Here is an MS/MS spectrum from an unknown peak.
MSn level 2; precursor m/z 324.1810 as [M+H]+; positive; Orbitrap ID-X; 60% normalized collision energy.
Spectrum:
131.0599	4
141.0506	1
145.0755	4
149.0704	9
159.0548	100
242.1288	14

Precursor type [M+H]+; M(neutral) = 324.1810 - 1.0073 = 323.1737 Da.
Exam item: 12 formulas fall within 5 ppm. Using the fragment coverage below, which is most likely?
C10H25N7O3S -0.7 ppm, 10%
C18H21N5O -2.7 ppm, 99%
C10H23ClFN9 -3.6 ppm, 93%
The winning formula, C18H21N5O, shows a -2.7 ppm deviation and RDBE 11.
Working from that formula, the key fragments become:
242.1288 C14H16N3O+, loss of C4H6N2
159.0548 C9H7N2O+, loss of C9H15N3
149.0704 C8H9N2O+, loss of C10H13N3
145.0755 C9H9N2+, loss of C9H13N3O
131.0599 C8H7N2+, loss of C10H15N3O
Parts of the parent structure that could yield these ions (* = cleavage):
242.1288 *CC1CCCN1C(=O)c1ccc2c(c1)ncn2C
159.0548 *C(=O)c1ccc2c(c1)ncn2C
131.0599 *c1ccc2c(c1)ncn2C
The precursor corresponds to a C18H21N5O species with structure Cc1nccn1CC1CCCN1C(=O)c1ccc2c(c1)ncn2C.
